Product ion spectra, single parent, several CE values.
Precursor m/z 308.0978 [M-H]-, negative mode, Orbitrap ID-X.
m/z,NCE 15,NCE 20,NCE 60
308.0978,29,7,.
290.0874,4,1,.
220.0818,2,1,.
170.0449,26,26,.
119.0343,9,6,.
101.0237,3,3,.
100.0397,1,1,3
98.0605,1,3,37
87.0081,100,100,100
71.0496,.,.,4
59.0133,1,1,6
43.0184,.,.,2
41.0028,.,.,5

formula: C11H19NO9
np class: Carbohydrates / Aminosugars and aminoglycosides
smiles: CC(=O)NC1C(O)CC(O)(C(=O)O)OC1C(O)C(O)CO
name: N-acetylneuraminic acid
